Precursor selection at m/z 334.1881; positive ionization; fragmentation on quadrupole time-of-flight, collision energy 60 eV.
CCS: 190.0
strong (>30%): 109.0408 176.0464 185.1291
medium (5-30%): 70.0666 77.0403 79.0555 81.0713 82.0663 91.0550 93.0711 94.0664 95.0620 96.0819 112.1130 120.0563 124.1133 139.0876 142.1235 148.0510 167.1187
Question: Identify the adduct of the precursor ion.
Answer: [M+H]+
Question: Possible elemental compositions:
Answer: C16H23N5O3 (+2.2 ppm), C14H25F2N5S (+2.9 ppm), C16H31NO2S2 (+3.6 ppm); 23 CHNOPSFCl formulas within 10 ppm
Question: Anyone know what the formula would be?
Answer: C16H23N5O3
Question: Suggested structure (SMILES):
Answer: CN1CCC(CCO)(NC(=O)c2cc(-c3ccn(C)n3)on2)CC1
